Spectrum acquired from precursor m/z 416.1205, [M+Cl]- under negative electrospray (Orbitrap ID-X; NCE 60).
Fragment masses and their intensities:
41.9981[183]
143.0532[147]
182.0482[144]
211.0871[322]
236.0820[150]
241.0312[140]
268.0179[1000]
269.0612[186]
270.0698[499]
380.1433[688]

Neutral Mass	381.1511
Precursor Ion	C21H23ClN3O2S-
Fragments	380.1433 C21H22N3O2S-, 268.0179 C13H6N3O2S-, 236.0820 C14H10N3O-, 211.0871 C13H11N2O-, 41.9981 CNO-
Neutral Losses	ClH (hydrogen chloride) to 380.1433
Diagnostic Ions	41.9981 = cyanate
Formula	C21H23N3O2S
Rdbe	12
Groups	amide; lactam; benzene ring; pyridine
Name	N-(6-ETHYL-5-OXO-5,6-DIHYDROPYRIDO[2,3-B][1,5]BENZOTHIAZEPIN-9-YL)CYCLOHEXANECARBOXAMIDE
Smiles	n1cccc2c1Sc1cc(NC(=O)C3CCCCC3)ccc1N(CC)C2=O
